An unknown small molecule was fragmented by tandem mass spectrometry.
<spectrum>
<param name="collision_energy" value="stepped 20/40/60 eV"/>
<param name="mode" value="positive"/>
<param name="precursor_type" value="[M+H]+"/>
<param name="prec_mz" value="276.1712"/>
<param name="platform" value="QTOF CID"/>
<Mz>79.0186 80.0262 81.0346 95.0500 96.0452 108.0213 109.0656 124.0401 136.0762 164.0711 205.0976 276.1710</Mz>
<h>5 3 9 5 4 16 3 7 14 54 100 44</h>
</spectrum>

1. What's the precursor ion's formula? C15H22N3O2+
2. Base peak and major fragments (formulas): 205.0976 C11H13N2O2+, 164.0711 C9H10NO2+, 136.0762 C8H10NO+, 124.0401 C6H6NO2+, 81.0346 C5H5O+
3. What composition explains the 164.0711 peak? C9H10NO2+
4. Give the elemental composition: C15H21N3O2
5. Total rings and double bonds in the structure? 7
6. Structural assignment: CCC(CC#N)NC(=O)c1ccc(CN2CCCC2)o1
